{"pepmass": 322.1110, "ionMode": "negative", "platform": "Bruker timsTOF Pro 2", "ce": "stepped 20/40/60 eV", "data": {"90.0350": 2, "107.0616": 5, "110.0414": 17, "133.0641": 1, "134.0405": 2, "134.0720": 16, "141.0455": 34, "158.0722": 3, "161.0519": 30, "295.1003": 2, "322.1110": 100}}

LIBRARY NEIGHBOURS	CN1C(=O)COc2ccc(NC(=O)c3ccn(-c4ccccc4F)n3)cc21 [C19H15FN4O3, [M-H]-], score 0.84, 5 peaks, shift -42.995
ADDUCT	[M-H]-
FORMULA	C17H14FN5O
GROUPS	amide, benzene ring, pyrazole, pyrimidine, aryl fluoride
SMILES	O=C(Nc1cnc(C2CC2)nc1)c1cnn(-c2ccccc2F)c1
